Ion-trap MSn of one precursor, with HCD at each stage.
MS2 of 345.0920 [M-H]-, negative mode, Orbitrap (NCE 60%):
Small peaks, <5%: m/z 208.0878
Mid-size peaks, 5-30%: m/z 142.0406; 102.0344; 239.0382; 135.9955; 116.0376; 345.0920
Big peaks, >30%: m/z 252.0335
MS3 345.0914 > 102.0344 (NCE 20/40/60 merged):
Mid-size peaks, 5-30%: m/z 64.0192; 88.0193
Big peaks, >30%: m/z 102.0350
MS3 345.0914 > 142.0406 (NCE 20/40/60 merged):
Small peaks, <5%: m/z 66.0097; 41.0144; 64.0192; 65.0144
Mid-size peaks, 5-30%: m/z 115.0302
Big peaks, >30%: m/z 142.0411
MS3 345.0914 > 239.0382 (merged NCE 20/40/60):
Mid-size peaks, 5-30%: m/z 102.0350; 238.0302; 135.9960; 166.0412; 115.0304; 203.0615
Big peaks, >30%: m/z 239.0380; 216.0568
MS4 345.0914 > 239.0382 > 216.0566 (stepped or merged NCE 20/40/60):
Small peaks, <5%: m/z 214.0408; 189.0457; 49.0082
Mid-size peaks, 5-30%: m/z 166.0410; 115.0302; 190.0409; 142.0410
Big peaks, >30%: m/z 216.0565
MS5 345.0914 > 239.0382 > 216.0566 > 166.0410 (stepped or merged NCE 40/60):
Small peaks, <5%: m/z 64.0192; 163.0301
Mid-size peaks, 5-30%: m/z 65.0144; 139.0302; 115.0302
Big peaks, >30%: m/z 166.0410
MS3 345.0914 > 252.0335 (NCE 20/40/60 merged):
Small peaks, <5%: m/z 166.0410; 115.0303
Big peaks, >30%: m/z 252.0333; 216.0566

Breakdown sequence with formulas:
C20H14ClN4- -(C12H10ClN)-> C8H4N3-
C20H14ClN4- -(C6H6N2)-> C14H8ClN2-
C20H14ClN4- -(C6H7N)-> C14H7ClN3-
Deduce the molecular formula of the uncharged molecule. C20H15ClN4. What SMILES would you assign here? Clc1ccc(-c2nc(NCc3cccnc3)c3ccccc3n2)cc1.
